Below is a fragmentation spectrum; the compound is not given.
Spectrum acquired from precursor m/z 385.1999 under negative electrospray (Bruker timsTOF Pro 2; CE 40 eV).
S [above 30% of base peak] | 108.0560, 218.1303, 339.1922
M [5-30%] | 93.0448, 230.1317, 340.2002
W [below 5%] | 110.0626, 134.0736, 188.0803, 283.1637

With [M+HCOO]- as the ion type, we get M = 385.1999 - 44.9982 = 340.2017.
Elemental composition C18H24N6O (+1.6 ppm, RDBE 10), picked from 34 formulas within 10 ppm.
Consistent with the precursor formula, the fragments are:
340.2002 C18H24N6O-, loss of CHO2
339.1922 C18H23N6O-, loss of formic acid from the adduct (CH2O2)
230.1317 C13H16N3O-, loss of C6H9N3O2
218.1303 C12H16N3O-, loss of C7H9N3O2
134.0736 C7H8N3-, loss of C12H17N3O3
110.0626 C6H8NO-, loss of C13H17N5O2
108.0560 C5H6N3-, loss of C14H19N3O3
93.0448 C5H5N2-, loss of C14H20N4O3
Spectrum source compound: C1(c2cnn(C)c2)C(CNc2ccnc(C)n2)CCC(=O)N1C1CC1, C18H24N6O.
Why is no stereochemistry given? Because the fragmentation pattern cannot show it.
